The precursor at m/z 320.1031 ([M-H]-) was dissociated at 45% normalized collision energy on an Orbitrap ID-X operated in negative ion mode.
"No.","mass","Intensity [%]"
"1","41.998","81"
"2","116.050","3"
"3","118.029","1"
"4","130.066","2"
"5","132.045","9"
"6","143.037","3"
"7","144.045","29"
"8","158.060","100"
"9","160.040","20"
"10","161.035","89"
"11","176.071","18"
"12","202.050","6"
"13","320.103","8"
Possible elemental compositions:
C8H21FN3O7P (+0.8 ppm), C10H19N5O5S (-1.0 ppm), C13H15F4N3O2 (+1.0 ppm), C18H15N3O3 (-3.0 ppm), C11H20F4NO3P (-4.1 ppm); 25 CHNOPSFCl formulas within 5 ppm
What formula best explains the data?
C18H15N3O3
Precursor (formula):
C18H14N3O3-
Note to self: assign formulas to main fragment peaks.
161.035 C8H5N2O2-; 158.060 C10H8NO-; 41.998 CNO-
RDBE:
13
Which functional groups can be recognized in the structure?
amide; benzene ring; pyridine
Write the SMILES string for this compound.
n1(C)c(=O)cc(C(=O)Nc2ccc(C(N)=O)cc2)c2ccccc21
